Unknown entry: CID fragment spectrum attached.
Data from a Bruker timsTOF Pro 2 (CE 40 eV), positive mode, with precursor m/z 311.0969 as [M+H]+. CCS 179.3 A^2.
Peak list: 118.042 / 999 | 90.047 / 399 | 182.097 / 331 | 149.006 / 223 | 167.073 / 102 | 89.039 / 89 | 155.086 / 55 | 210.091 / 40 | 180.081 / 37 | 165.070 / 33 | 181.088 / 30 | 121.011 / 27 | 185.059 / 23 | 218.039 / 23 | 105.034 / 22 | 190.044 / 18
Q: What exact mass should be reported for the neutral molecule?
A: 310.0888
Q: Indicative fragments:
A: 105.034 = benzoyl
Q: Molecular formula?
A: C16H14N4OS
Q: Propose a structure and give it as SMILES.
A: O=C(Nc1ccccc1)c1ccc(CSc2nnc[nH]2)cc1
